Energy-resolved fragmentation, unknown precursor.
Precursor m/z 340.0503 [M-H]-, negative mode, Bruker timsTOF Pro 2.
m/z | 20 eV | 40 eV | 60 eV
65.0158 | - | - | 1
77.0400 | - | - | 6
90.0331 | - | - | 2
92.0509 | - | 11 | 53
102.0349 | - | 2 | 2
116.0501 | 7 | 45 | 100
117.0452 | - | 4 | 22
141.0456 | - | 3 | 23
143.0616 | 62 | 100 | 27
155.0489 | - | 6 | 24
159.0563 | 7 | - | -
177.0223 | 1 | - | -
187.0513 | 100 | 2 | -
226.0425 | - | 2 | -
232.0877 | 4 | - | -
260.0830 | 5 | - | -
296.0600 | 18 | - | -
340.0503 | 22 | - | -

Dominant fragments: 296.0600 C16H11ClN3O-, 187.0513 C10H7N2O2-, 143.0616 C9H7N2-, 141.0456 C9H5N2-, 92.0509 C6H6N-
From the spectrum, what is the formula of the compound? C17H12ClN3O3
Annotated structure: O=C(O)c1cc(C(=O)Nc2ccccc2Cl)n(-c2ccccc2)n1
